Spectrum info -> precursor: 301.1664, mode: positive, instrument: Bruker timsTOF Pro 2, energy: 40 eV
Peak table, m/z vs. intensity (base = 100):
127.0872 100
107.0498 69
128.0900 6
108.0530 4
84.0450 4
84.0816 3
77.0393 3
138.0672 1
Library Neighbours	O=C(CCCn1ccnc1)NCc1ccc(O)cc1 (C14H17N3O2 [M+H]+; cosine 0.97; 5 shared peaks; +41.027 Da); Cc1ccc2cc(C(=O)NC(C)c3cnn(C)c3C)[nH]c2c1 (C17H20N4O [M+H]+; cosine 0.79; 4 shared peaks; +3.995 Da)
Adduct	[M+H]+
Formula	C16H20N4O2
Fragments	127.0872 C6H11N2O+; 107.0498 C7H7O+; 84.0450 C4H6NO+
Rdbe	9
Smiles	O=C(NCCn1ccnc1)N(Cc1ccc(O)cc1)C1CC1
Name	1-cyclopropyl-1-[(4-hydroxyphenyl)methyl]-3-[2-(1H-imidazol-1-yl)ethyl]urea
